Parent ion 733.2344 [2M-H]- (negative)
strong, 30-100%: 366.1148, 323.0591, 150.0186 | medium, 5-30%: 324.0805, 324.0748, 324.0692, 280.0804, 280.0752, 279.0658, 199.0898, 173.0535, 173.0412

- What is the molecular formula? C16H21N3O5S
- What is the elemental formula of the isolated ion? C32H41N6O10S2-
- Peak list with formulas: 150.0186 C7H4NO3-
- Elucidated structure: CC(C)Oc1ccc(C(=O)O)cc1NS(=O)(=O)c1cnn(C(C)C)c1
- MS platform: Bruker timsTOF Pro 2
- Which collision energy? 60 eV
- Collision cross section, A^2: 269.0
